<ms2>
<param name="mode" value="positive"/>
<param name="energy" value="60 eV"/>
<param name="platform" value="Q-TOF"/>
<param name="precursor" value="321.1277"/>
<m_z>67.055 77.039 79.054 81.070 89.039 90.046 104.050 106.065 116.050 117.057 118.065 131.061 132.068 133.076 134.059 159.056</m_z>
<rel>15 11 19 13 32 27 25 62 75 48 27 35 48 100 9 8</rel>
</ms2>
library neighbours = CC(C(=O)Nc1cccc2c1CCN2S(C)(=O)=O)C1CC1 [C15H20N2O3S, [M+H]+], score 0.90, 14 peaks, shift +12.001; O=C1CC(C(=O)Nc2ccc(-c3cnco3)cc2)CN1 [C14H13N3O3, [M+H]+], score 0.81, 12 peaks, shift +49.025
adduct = [M+H]+
neutral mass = 320.1195
candidate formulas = C11H15F3N6O2 (-1.4 ppm), C16H17F5O (+1.5 ppm), C16H20N2O3S (+3.0 ppm), C21H20OS (-9.6 ppm); 57 CHNOPSFCl formulas within 10 ppm
formula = C16H20N2O3S
smiles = CS(=O)(=O)N1CCc2c(NC(=O)CC3C=CCC3)cccc21
